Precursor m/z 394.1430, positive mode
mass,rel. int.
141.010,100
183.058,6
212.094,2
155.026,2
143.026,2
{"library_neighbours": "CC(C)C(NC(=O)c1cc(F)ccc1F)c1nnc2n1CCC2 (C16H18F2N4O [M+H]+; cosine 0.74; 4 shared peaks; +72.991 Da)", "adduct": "[M+H]+", "formula": "C21H20ClN5O", "fragments": "183.058 C10H12ClO+, 141.010 C7H6ClO+", "smiles": "CC(C)Oc1cc(Cl)ccc1CNc1cc(-c2ccccc2)nc2ncnn12", "instrument": "Orbitrap ID-X", "collision_energy": "NCE 45%"}
